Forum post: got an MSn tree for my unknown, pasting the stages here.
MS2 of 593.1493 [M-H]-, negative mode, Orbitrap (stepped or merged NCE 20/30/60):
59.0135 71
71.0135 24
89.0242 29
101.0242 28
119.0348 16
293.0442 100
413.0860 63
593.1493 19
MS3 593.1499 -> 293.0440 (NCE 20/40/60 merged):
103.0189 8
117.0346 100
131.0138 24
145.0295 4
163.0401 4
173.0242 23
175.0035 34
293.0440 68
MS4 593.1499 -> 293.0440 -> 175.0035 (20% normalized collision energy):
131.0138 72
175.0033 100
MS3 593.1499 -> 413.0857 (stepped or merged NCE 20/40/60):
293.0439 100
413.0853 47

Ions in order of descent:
C27H29O15- -(C10H20O10)-> C17H9O5- -(C8H6O)-> C9H3O4-
C27H29O15- -(C6H12O6)-> C21H17O9-
Q: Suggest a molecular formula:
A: C27H30O15
Q: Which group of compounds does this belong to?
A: Phenylpropanoids and polyketides > Flavonoids > Flavonoid glycosides
Q: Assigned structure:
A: O=c1cc(-c2ccc(O)cc2)oc2c(C3OC(CO)C(O)C(O)C3OC3OC(CO)C(O)C(O)C3O)c(O)cc(O)c12
Q: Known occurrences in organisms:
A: Cannabis sativa, Trollius ledebouri and others
